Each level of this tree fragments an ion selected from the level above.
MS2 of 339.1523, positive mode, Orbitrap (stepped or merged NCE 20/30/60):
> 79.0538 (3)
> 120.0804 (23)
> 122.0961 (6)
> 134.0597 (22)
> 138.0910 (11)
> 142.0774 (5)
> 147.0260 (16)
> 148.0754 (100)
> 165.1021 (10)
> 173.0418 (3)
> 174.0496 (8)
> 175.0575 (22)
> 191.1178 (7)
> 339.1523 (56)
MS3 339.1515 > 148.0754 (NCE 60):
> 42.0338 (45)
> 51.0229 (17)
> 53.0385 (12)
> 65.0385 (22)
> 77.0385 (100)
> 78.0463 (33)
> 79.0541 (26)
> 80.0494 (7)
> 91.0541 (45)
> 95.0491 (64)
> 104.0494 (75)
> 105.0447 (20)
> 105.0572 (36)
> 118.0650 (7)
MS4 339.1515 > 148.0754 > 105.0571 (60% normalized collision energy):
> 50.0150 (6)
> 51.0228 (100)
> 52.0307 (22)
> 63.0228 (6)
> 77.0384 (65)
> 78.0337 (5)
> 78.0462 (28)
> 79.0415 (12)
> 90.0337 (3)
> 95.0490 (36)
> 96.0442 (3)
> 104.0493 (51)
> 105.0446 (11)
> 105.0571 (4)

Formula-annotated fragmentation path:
C20H23N2OS+ -(C11H13NS)-> C9H10NO+ -(C2H3O)-> C7H7N+
1. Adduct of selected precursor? [M+H]+
2. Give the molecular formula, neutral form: C20H22N2OS
3. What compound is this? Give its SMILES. CC(Cc1csc2ccccc12)NC(=O)c1cccc(N(C)C)c1
